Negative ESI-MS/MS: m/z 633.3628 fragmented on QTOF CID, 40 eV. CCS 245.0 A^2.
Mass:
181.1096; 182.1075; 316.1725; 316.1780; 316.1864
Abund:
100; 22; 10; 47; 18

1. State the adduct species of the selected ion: [2M-H]-
2. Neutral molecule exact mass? 317.1852
3. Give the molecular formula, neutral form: C16H23N5O2
4. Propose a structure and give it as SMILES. CCCc1[nH]ccc1C(=O)N(C)CC1OCCC1c1ncn[nH]1
